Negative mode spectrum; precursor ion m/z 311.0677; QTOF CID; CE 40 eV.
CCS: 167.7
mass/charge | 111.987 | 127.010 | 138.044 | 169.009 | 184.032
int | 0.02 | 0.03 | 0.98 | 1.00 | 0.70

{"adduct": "[M-H]-", "candidate_formulas": "C9H17F4O5P (0.0 ppm), C14H14F2N2O2S (+1.8 ppm), C13H19ClF2O2S (-4.0 ppm), C14H17O6P (-4.2 ppm), C16H13ClN4O (-9.0 ppm); 71 CHNOPSFCl formulas within 10 ppm", "formula": "C14H14F2N2O2S", "smiles": "Fc1ccc(CSCc2cc(=O)n(C)c(=O)n2C)cc1F"}
